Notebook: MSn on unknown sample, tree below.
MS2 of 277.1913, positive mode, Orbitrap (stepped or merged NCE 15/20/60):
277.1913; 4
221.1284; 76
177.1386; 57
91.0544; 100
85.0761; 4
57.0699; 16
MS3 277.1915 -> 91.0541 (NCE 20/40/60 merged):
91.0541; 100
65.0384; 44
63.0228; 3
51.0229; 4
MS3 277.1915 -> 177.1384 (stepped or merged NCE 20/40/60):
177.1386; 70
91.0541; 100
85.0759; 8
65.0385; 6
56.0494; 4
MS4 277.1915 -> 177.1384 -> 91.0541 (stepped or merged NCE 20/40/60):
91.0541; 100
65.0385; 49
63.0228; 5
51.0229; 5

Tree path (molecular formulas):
C16H25N2O2+ -(C9H18N2O2)-> C7H7+
C16H25N2O2+ -(C5H8O2)-> C11H17N2+ -(C4H10N2)-> C7H7+
ADDUCT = [M+H]+
FORMULA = C16H24N2O2
SMILES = CC(C)(C)OC(=O)N1CCN(Cc2ccccc2)CC1
